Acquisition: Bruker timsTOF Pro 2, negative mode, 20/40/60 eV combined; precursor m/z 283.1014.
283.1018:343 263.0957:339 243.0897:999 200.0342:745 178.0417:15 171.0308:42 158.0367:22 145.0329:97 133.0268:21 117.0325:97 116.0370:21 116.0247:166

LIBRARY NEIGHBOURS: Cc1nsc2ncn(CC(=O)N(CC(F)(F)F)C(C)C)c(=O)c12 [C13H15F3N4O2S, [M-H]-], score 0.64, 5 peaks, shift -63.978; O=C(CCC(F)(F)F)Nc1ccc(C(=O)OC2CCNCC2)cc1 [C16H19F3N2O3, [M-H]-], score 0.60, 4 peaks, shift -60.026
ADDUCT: [M-H]-
NEUTRAL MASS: 284.1085
FORMULA: C12H14F2N4O2
SMILES: CC(C)N(CC(F)F)C(=O)c1cccn2c(=O)[nH]nc12
